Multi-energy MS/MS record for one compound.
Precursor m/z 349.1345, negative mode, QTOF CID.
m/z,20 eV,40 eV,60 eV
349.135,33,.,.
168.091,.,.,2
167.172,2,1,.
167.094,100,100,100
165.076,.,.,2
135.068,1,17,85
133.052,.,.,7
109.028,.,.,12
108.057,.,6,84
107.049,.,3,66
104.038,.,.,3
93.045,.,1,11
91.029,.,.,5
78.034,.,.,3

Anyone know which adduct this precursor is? [M-H]-. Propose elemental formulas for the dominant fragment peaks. 167.094 C7H11N4O-; 135.068 C6H7N4-; 108.057 C5H6N3-; 93.045 C5H5N2-. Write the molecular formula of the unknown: C16H22N4O3S. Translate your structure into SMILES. Cc1ccc(CS(=O)(=O)N2CC(OC)C(c3c[nH]nn3)C2)cc1C.
